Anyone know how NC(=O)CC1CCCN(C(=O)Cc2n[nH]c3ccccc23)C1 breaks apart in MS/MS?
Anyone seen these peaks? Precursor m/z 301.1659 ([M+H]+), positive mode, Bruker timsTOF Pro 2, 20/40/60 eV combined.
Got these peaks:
ABUNDANT (over 30%): 126.092 [C7H12NO+],131.061 [C8H7N2+],301.167 [C16H21N4O2+] | LESS ABUNDANT (5 to 30%): 77.039 [C6H5+],104.050 [C7H6N+],143.118 [C7H15N2O+],159.056 [C9H7N2O+],284.140 [C16H18N3O2+]
CCS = 170.6
